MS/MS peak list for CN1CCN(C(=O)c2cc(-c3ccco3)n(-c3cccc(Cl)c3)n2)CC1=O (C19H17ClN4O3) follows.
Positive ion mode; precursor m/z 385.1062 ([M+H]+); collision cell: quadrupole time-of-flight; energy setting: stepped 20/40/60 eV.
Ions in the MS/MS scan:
385.1072 (I=356)
328.0869 (I=24)
314.0701 (I=60)
289.0381 (I=44)
271.0280 (I=1000)
270.0444 (I=33)
208.0637 (I=109)
180.0687 (I=94)
179.0613 (I=202)
106.0294 (I=27)
Collision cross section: 192.7
